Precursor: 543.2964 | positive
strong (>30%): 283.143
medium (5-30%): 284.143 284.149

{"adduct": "[2M+Na]+", "formula": "C15H20N2O2", "fragments": "283.143 C15H20N2NaO2+", "rdbe": "7", "instrument": "Bruker timsTOF Pro 2", "collision_energy": "20 eV", "ccs": "235.8"}
